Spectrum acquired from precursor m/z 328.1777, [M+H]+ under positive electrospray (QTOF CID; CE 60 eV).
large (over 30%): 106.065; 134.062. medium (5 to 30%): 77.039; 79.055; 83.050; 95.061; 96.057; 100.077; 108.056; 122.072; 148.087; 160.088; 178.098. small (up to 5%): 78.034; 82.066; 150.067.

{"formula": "C17H21N5O2", "groups": "amide; aniline nitrogen; pyridine; pyrimidine", "smiles": "Cc1ncccc1CC(=O)NC1CCOCC1Nc1ccncn1"}
